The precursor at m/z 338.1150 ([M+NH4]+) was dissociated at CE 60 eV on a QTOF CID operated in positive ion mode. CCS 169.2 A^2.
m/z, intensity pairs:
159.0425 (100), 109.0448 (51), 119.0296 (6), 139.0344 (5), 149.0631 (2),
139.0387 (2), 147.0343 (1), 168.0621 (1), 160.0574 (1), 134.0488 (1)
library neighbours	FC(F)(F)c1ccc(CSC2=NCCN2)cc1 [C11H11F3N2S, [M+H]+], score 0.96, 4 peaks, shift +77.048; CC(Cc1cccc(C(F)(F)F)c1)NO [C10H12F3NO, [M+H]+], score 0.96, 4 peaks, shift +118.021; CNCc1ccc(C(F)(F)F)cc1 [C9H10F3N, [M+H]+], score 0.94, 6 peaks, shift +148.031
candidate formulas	C13H15F3N2O2S (+1.7 ppm), C10H22ClFN2O2S2 (+5.2 ppm), C15H16ClF3O2 (+6.5 ppm); 80 CHNOPSFCl formulas within 10 ppm
formula	C13H15F3N2O2S
fragments	159.0425 C8H6F3+; 119.0296 C8H4F+; 109.0448 C7H6F+
smiles	CCN(CCC#N)S(=O)(=O)Cc1ccccc1C(F)(F)F
